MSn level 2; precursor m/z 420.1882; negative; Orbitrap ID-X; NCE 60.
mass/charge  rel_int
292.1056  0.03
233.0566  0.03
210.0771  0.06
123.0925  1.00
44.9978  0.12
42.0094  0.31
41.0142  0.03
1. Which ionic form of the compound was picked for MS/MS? [M+HCOO]-
2. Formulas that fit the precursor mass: C18H25N5O4 (-1.8 ppm), C11H31ClN7O3P (-3.9 ppm), C12H31Cl2N7O2 (-4.3 ppm), C11H30N5O7P (+4.6 ppm); 29 CHNOPSFCl formulas within 5 ppm
3. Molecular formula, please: C18H25N5O4
4. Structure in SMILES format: COc1cc(C(=O)NCc2nnnn2C2CCCCC2)cc(OC)c1OC
